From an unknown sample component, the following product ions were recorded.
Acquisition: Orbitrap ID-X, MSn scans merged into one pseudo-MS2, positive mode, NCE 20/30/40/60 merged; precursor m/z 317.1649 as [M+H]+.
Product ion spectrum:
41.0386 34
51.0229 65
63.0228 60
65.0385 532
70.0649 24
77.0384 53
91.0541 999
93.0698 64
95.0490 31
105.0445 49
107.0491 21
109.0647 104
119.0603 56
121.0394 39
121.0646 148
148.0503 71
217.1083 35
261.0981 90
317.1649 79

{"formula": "C18H21FN2O2", "smiles": "Fc1ccc(OCC2CCN(Cc3ccccc3OC)C2)nc1"}
